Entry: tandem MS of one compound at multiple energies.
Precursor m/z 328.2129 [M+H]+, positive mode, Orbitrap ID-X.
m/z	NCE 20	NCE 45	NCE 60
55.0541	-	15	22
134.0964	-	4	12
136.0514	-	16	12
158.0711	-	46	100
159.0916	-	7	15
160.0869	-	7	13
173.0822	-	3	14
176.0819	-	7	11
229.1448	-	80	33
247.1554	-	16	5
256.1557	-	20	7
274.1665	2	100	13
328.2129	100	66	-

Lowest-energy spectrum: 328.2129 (C18H26N5O+) on top. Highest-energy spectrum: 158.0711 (C9H8N3+) on top.
FRAGMENTS	274.1665 C14H20N5O+; 256.1557 C14H18N5+; 229.1448 C13H17N4+; 173.0822 C9H9N4+; 160.0869 C9H10N3+; 158.0711 C9H8N3+; 55.0541 C4H7+
FORMULA	C18H25N5O
SMILES	CCN(CC)c1nc(C(=O)NCC2CC2)nc2nc(C)cc(C)c12
NAME	N-(CYCLOPROPYLMETHYL)-4-(DIETHYLAMINO)-5,7-DIMETHYLPYRIDO[2,3-D]PYRIMIDINE-2-CARBOXAMIDE
